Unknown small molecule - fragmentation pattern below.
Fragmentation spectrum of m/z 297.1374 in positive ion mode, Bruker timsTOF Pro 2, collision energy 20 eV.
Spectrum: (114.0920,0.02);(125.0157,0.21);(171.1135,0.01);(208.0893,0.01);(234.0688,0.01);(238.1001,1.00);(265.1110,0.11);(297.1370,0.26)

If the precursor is [M+H]+, then M = 297.1374 - 1.0073 = 296.1301 Da.
Mass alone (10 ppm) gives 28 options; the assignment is C15H21ClN2O2, error +3.3 ppm, RDBE 6.
Main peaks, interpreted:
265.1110 C14H18ClN2O+, loss of methanol (CH4O)
238.1001 C13H17ClNO+, loss of C2H5NO
125.0157 C7H6Cl+, loss of C8H16N2O2; chlorobenzyl
Proposed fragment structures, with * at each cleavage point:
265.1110 *CC1(C(=O)NC)CCCN1Cc1ccc(Cl)cc1
238.1001 *C1(COC)CCCN1Cc1ccc(Cl)cc1
125.0157 *Cc1ccc(Cl)cc1
Assigned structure CNC(=O)C1(COC)CCCN1Cc1ccc(Cl)cc1; molecular formula C15H21ClN2O2.
